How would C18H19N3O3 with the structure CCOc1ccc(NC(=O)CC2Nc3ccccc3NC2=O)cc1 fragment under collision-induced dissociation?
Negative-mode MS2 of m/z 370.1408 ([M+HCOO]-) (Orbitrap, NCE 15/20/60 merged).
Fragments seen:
[
145.0400(100%) C8H5N2O-
324.1349(69%) C18H18N3O3-
107.0370(12%) C6H5NO-
41.0028(5%) C2HO-
44.9977(2%)
]
